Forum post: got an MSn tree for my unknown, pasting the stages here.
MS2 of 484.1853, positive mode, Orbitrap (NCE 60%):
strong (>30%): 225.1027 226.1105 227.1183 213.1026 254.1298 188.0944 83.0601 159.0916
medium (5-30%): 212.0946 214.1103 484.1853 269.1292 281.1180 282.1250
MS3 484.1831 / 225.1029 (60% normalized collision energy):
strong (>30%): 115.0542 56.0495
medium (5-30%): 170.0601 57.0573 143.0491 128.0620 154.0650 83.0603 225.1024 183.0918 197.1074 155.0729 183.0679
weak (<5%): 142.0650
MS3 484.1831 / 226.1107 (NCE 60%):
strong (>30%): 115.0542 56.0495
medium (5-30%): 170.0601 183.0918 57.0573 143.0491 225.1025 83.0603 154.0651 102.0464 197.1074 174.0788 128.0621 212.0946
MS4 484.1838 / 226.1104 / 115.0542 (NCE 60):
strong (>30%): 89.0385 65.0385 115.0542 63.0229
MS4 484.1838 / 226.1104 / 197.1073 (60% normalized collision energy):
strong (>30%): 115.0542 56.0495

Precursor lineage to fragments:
C26H25F3N3O3+, minus C12H11F3NO2 gives C14H14N2O+, minus C5H7N2O gives C9H7+
C26H25F3N3O3+, minus C12H11F3NO2 gives C14H14N2O+, minus CHO gives C13H13N2+
- Which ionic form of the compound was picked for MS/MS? [M+H]+
- Give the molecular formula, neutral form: C26H24F3N3O3
- Record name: gamma-Secretase Modulators
- Suggested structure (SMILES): COc1cc(C=C2CCC3COCC(c4cc(F)c(F)c(F)c4)N3C2=O)ccc1-n1cnc(C)c1
